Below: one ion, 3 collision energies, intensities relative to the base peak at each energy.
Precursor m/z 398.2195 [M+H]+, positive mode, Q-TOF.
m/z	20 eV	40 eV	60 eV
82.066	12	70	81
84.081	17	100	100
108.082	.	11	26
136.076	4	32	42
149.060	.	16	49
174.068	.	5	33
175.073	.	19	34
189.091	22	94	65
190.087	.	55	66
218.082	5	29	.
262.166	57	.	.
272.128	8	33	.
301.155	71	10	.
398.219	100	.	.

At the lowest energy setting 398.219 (C21H28N5O3+) is the base peak; at the highest, 84.081 (C5H10N+) is.
formula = C21H27N5O3
smiles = Cc1c(C(=O)N2CCCC2c2ccc3c(c2)OCCO3)nnn1C1CCNCC1
